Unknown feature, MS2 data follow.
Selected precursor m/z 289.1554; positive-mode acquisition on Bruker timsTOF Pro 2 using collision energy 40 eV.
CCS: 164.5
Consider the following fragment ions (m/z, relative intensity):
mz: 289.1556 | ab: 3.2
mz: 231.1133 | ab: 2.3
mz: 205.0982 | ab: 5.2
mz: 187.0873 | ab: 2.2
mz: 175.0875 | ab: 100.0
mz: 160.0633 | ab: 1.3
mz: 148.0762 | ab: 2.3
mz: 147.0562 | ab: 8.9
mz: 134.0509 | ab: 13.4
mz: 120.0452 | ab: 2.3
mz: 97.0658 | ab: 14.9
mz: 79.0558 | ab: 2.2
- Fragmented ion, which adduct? [M+H]+
- Theoretical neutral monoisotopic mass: 288.1474
- Annotated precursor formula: C16H21N2O3+
- Can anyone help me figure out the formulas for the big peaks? 175.0875 C10H11N2O+, 147.0562 C8H7N2O+, 97.0658 C6H9O+
- Assign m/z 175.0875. C10H11N2O+
- From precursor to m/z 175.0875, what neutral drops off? C6H10O2
- What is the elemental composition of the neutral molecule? C16H20N2O3
- Unsaturation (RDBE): 8
- Which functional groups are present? aniline nitrogen, benzene ring, morpholine
- Enter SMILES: CC1CN(c2nc3ccccc3o2)CC2(CCCOC2)O1
